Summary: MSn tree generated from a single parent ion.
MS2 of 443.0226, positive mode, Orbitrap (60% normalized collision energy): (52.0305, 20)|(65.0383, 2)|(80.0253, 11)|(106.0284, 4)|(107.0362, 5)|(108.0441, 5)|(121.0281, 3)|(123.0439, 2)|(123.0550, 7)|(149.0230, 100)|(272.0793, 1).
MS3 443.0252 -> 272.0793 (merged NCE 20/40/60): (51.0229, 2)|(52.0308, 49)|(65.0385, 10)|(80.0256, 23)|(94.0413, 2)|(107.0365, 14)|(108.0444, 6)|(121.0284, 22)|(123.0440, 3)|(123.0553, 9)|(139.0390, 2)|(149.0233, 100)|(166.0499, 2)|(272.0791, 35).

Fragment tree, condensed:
C20H16BrN2O5+ -(C6H4BrO)-> C14H12N2O4+
{"adduct": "[M+H]+", "formula": "C20H15BrN2O5", "smiles": "O=C(NN=Cc1ccc(COc2ccc(Br)cc2)o1)c1ccc2c(c1)OCO2"}
